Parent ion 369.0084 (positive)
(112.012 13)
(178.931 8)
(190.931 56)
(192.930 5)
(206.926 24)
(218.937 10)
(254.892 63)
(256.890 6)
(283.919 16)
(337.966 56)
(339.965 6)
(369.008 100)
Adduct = [M+H]+
Formula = C12H15BrF2N2O2S
Neutral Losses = CH5N (methylamine) to 337.966
Smiles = CNC1CCN(S(=O)(=O)c2cc(Br)c(F)cc2F)CC1
Instrument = Bruker timsTOF Pro 2
Collision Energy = stepped 20/40/60 eV
Ccs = 171.1
